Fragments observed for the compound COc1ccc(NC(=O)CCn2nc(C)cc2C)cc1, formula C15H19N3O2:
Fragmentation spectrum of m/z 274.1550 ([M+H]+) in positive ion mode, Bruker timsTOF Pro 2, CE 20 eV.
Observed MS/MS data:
strong (>30%): 97.076 151.087 178.087
medium (5-30%): 160.076 274.156
